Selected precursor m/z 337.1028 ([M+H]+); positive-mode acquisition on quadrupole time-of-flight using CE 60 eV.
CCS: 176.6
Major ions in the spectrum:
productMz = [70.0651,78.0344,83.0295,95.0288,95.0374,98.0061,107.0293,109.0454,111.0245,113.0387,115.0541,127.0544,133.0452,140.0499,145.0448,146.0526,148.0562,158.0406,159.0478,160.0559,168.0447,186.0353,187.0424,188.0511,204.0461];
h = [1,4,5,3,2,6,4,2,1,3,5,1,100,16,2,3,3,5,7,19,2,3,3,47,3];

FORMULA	C16H17FN2O3S
SMILES	CN(CC1CC1)S(=O)(=O)c1cccnc1Oc1ccc(F)cc1
